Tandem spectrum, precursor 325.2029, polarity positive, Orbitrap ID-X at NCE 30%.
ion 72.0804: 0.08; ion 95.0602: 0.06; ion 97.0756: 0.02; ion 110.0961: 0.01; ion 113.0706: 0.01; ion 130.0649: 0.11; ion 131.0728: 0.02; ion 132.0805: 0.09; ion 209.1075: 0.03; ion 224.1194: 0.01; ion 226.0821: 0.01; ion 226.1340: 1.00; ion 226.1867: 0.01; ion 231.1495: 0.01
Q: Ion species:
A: [M+H]+
Q: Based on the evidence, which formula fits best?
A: C19H24N4O
Q: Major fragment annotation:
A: 226.1340 C14H16N3+; 132.0805 C9H10N+; 130.0649 C9H8N+; 95.0602 C5H7N2+; 72.0804 C4H10N+
Q: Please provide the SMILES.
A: Cc1cc(CN2Cc3ccccc3CC2C(=O)N2CCCC2)n[nH]1
